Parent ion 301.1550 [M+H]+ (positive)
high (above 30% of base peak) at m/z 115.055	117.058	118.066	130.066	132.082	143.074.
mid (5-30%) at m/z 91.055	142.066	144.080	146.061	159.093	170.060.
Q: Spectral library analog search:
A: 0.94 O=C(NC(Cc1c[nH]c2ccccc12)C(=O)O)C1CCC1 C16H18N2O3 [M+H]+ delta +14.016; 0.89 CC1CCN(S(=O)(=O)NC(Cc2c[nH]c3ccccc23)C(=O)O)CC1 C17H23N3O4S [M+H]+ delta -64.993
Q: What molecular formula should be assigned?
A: C17H20N2O3
Q: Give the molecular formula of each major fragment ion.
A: 143.074 C10H9N+; 130.066 C9H8N+; 118.066 C8H8N+; 117.058 C8H7N+; 115.055 C9H7+
Q: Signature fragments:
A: 159.093 = tryptophan immonium, 130.066 = indolylmethyl (quinolinium)
Q: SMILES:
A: O=C(NC(Cc1c[nH]c2ccccc12)C(=O)O)C1CCCC1
Q: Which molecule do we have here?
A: 2-(cyclopentylformamido)-3-(1H-indol-3-yl)propanoic acid
Q: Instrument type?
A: Bruker timsTOF Pro 2
Q: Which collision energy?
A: 60 eV
Q: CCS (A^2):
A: 168.0
